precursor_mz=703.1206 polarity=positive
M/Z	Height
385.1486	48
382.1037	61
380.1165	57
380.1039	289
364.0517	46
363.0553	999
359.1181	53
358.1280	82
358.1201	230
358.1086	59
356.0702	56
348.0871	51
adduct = [2M+Na]+
formula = C13H16N4O3S2
smiles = Cc1nnc(NS(=O)(=O)c2ccc(NC(=O)C(C)C)cc2)s1
instrument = Bruker timsTOF Pro 2
collision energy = 40 eV
ccs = 257.4
